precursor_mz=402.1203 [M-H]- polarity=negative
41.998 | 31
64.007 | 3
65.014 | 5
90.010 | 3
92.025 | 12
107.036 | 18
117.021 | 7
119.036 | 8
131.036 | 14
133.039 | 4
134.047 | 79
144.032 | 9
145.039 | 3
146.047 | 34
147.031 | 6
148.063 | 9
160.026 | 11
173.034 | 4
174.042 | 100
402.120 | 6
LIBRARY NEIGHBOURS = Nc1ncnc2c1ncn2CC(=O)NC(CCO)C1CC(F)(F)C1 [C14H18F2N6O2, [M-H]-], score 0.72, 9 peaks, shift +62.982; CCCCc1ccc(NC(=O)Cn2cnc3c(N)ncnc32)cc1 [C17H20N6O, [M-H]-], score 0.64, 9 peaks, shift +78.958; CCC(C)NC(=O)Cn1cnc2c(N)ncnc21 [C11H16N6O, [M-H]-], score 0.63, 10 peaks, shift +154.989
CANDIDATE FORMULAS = C17H21F3N3O3P (+0.8 ppm), C21H17N5O4 (-1.2 ppm), C10H18F4N9O2P (+4.6 ppm); 73 CHNOPSFCl formulas within 5 ppm
FORMULA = C21H17N5O4
PRECURSOR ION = C21H16N5O4-
FRAGMENTS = 174.042 C7H4N5O-; 160.026 C6H2N5O-; 148.063 C6H6N5-; 146.047 C6H4N5-; 144.032 C6H2N5-; 134.047 C5H4N5-; 131.036 C6H3N4-; 41.998 CNO-
DIAGNOSTIC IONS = 134.047 = deprotonated adenine; 41.998 = cyanate
SMILES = O=C(O)Cn1cnc2c(NC(=O)OC(c3ccccc3)c3ccccc3)ncnc21
INSTRUMENT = Orbitrap ID-X, MSn scans merged into one pseudo-MS2
COLLISION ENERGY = stepped or merged NCE 20/30/40/60
